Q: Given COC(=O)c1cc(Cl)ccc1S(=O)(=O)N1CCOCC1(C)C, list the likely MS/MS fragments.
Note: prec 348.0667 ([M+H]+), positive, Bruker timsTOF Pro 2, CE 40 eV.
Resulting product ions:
strong (>30%): 169.006 232.967
medium (5-30%): 77.039 78.985 111.000 125.987 153.982 199.957 202.957 216.972 243.983
